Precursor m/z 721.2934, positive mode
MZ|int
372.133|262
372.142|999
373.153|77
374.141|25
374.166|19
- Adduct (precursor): [2M+Na]+
- Proposed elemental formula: C18H23NO6
- What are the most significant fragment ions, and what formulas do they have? 372.142 C18H23NNaO6+
- Instrument: Bruker timsTOF Pro 2
- CE: 40 eV
- CCS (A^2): 247.4
